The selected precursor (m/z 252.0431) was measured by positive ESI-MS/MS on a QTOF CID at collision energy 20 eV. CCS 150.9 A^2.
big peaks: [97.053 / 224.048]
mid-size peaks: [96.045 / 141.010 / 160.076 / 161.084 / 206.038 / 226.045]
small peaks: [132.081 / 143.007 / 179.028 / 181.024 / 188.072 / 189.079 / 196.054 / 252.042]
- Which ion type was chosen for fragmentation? [M+H-H2O]+
- Neutral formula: C12H12ClNO4
- What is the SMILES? O=C(COc1ccccc1Cl)NC1(C(=O)O)CC1
